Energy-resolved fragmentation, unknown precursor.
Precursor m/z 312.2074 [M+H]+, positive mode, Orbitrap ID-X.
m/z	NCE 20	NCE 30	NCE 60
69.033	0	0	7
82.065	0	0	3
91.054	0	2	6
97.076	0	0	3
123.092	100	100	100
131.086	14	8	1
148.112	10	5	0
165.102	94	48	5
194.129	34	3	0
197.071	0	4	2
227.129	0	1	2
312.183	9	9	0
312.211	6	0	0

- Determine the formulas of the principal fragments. 194.129 C10H16N3O+; 165.102 C9H13N2O+; 148.112 C10H14N+; 131.086 C10H11+; 123.092 C7H11N2+
- Predicted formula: C19H25N3O
- What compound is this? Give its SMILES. Cc1n[nH]c(C)c1C(C)CC(=O)N1CC(C)C1c1ccccc1
